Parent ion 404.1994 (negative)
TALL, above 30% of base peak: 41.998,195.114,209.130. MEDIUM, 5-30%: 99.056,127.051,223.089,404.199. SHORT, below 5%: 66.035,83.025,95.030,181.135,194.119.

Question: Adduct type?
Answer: [M-H]-
Question: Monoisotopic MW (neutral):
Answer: 405.2064
Question: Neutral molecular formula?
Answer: C21H28FN3O4
Question: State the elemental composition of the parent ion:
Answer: C21H27FN3O4-
Question: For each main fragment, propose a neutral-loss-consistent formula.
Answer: 223.089 C11H12FN2O2-; 209.130 C11H17N2O2-; 195.114 C10H15N2O2-; 127.051 C5H7N2O2-; 41.998 CNO-
Question: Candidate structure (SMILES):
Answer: CC1CC(C)CC2(C1)NC(=O)N(CC(=O)NC(C)C(O)c1ccc(F)cc1)C2=O
Question: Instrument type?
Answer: Orbitrap ID-X, MSn scans merged into one pseudo-MS2
Question: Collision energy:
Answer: NCE 20/40/45/60 merged
